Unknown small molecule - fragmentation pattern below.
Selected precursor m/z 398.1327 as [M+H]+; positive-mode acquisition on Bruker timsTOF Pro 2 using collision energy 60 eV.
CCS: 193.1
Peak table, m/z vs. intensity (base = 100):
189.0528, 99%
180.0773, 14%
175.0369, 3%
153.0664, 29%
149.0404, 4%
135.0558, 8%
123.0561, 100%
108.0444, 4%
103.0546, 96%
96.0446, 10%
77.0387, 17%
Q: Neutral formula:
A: C18H18F3N3O4
Q: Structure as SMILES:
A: CC(NC(=O)Cn1cnc2c(c1=O)COCC2)c1ccc(OC(F)(F)F)cc1
